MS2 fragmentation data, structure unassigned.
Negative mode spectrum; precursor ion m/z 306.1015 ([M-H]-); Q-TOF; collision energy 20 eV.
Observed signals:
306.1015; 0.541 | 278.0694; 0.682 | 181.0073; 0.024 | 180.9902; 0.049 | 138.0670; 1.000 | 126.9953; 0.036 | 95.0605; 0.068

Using [M-H]-, the arithmetic 306.1015 + 1.0073 gives 307.1088 Da for M.
39 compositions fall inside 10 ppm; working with C15H18ClN3O2 (+0.1 ppm; RDBE 8).
Identify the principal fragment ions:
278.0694 C13H13ClN3O2-, loss of ethylene (C2H4)
138.0670 C6H8N3O-, loss of C9H9ClO
126.9953 C6H4ClO-, loss of C9H13N3O
95.0605 C5H7N2-, loss of C10H10ClNO2
Observed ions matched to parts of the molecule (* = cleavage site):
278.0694 *Oc1cc(Cl)ccc1CNC(=O)c1cc(C)nn1C
138.0670 *NC(=O)c1cc(C)nn1C
126.9953 *Oc1cc(Cl)ccc1*
95.0605 *c1cc(C)nn1C
Compound: Cn1nc(C)cc1C(=O)NCc1ccc(Cl)cc1OCC; Formula: C15H18ClN3O2
Be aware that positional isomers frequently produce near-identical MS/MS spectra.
